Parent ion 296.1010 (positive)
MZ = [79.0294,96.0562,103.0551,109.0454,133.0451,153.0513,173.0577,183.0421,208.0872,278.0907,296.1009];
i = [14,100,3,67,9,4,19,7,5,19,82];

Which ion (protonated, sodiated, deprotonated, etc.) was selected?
[M+H]+
Formulas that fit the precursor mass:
C9H18FN5OS2 (+0.1 ppm), C14H12F3N3O (+1.6 ppm), C10H14N7O2P (-3.2 ppm), C8H15ClFN7O2 (-7.6 ppm), C8H17ClF3N3O3 (+9.0 ppm); 38 CHNOPSFCl formulas within 10 ppm
Give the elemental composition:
C14H12F3N3O
Elemental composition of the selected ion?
C14H13F3N3O+
Annotate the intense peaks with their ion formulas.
278.0907 C14H11F3N3+, 183.0421 C10H6F3+, 173.0577 C9H8F3+, 133.0451 C9H6F+, 79.0294 C4H3N2+
List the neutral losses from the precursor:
H2O (water) to 278.0907
What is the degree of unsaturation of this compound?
9
What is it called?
4,4,4-trifluoro-3-phenyl-N-(pyrazin-2-yl)butanamide
Canonical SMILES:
O=C(CC(c1ccccc1)C(F)(F)F)Nc1cnccn1
Which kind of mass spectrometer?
Bruker timsTOF Pro 2
CE:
20/40/60 eV combined
Collision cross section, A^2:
158.5
